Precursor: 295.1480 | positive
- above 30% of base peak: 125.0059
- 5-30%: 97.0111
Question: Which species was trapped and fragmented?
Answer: [M+H]+
Question: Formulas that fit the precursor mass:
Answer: C15H19F5 (+0.1 ppm), C15H22N2O2S (+1.8 ppm), C12H20F2N2O4 (+5.5 ppm), C11H22N2O7 (-6.7 ppm); 25 CHNOPSFCl formulas within 10 ppm
Question: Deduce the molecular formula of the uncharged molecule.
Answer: C15H22N2O2S
Question: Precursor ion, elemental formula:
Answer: C15H23N2O2S+
Question: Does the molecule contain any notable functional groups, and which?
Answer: amide, tertiary amine, piperazine, thiophene
Question: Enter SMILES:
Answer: Cc1cscc1C(=O)N1CCN(C2CCOCC2)CC1
Question: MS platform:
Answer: Bruker timsTOF Pro 2
Question: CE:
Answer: 40 eV
Question: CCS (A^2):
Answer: 173.3
